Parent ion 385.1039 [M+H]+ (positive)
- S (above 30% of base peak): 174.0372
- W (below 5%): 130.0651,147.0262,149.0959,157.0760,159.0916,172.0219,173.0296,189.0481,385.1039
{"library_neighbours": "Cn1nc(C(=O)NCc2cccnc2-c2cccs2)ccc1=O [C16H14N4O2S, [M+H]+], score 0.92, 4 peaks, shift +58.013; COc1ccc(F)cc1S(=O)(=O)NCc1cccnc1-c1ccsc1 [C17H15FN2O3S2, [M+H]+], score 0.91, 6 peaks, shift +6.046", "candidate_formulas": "C20H20N2O2S2 (0.0 ppm), C12H13F5N6O3 (-0.8 ppm), C19H20Cl2F2N2 (-1.4 ppm), C13H17F4N4O3P (-2.1 ppm), C18H21ClO7 (-2.5 ppm); 90 CHNOPSFCl formulas within 5 ppm", "formula": "C20H20N2O2S2", "fragments": "174.0372 C10H8NS+; 173.0296 C10H7NS+", "groups": "sulfonamide; benzene ring; pyridine; thiophene", "smiles": "O=S(=O)(NCc1cccnc1-c1cccs1)c1ccc2c(c1)CCCC2", "instrument": "Orbitrap ID-X", "collision_energy": "45% (normalized)"}
